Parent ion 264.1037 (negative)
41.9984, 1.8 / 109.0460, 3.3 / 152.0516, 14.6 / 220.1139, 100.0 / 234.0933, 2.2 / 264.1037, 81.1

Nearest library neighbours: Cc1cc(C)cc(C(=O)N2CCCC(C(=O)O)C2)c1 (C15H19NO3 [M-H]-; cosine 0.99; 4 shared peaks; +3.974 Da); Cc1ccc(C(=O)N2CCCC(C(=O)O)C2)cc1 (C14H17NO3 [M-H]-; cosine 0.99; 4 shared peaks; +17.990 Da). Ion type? [M-H]-. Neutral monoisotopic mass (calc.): 265.1114. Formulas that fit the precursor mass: C12H18F3NS (-0.9 ppm), C11H21Cl2N3 (-1.0 ppm), C14H16FNO3 (-1.7 ppm), C9H16F5NO2 (+3.2 ppm); 10 CHNOPSFCl formulas within 5 ppm. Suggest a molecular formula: C14H16FNO3. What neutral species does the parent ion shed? CO2 (carbon dioxide) to 220.1139. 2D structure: Cc1ccc(C(=O)N2CCC(C)(C(=O)O)C2)cc1F. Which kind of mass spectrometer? Orbitrap ID-X. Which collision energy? NCE 20%.
